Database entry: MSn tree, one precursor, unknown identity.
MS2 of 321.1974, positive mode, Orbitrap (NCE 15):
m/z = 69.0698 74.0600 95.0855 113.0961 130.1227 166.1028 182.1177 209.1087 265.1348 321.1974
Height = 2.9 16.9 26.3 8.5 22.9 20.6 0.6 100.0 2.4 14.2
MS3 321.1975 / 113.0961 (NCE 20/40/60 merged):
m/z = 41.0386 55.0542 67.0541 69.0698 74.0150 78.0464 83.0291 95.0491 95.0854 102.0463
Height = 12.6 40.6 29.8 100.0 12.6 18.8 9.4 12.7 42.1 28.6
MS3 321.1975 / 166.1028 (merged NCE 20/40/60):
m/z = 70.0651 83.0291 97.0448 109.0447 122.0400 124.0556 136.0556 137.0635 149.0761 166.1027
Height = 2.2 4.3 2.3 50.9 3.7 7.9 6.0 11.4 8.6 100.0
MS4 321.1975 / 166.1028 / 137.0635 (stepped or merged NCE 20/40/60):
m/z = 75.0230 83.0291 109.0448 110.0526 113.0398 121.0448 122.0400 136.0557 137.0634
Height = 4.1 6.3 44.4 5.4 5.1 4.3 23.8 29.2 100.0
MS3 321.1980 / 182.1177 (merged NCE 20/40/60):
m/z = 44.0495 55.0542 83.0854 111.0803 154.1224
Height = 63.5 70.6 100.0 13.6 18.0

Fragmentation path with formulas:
C18H26FN2O2+, minus C11H13FN2O gives C7H13O+
C18H26FN2O2+, minus C8H13NO2 gives C10H13FN+, minus C2H5 gives C8H8FN+
C18H26FN2O2+, minus C8H10FN gives C10H16NO2+
Which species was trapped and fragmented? [M+H]+. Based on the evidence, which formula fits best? C18H25FN2O2. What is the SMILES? CC1(C)CC(NC(=O)NCC2(c3ccc(F)cc3)CC2)CCO1.
